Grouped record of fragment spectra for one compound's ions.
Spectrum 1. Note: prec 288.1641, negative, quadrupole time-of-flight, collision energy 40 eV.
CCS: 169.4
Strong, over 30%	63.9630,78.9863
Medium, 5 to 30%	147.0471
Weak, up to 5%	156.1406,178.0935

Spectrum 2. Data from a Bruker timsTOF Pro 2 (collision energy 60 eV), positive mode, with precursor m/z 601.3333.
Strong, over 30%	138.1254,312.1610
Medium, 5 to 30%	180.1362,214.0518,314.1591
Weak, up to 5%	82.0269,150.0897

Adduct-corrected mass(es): 289.1714 from 288.1641 as [M-H]-, 289.1720 from 601.3333 as [2M+Na]+.
Q: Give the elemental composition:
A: C14H27NO3S
Q: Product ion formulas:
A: from the [M-H]- precursor, 156.1406 C9H18NO-; 147.0471 C6H11O2S-; 78.9863 CH3O2S-; 63.9630 O2S-
Q: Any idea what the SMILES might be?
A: CCC(CC)(CC)NC(=O)CS(=O)(=O)C1CCCC1
